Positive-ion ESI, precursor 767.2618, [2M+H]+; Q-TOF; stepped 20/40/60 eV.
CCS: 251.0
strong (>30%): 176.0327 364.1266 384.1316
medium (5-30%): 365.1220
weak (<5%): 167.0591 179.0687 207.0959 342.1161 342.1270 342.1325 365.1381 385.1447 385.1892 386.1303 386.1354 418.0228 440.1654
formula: C18H17F4N3O2
smiles: c1(C(=O)N(C)C2CCN(c3ccccc3F)C2=O)cn(C)cc1C(F)(F)F
name: N-[1-(2-fluorophenyl)-2-oxopyrrolidin-3-yl]-N,1-dimethyl-4-(trifluoromethyl)-1H-pyrrole-3-carboxamide
